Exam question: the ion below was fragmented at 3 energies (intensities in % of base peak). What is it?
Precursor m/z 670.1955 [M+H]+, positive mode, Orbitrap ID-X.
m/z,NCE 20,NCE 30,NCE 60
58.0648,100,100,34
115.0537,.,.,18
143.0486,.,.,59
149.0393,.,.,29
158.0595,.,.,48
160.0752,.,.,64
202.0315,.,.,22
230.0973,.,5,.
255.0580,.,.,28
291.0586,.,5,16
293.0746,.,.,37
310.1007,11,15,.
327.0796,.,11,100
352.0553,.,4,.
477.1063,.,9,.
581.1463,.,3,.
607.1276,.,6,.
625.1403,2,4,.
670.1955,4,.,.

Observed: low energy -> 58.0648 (C3H8N+) base peak; high energy -> 327.0796 (C17H15N2O3S+) base peak.
fragments	327.0796 C17H15N2O3S+, 310.1007 C17H16N3OS+, 293.0746 C17H13N2OS+, 291.0586 C17H11N2OS+, 160.0752 C10H10NO+, 149.0393 C9H6FO+, 115.0537 C9H7+, 58.0648 C3H8N+
formula	C35H32FN5O4S2
class	Organoheterocyclic compounds / Tetrahydroisoquinolines
smiles	CN(C)CC#Cc1ccc(OCCCc2sc(N3CCc4cccc(C(=O)Nc5nc6ccccc6s5)c4C3)nc2C(=O)O)c(F)c1
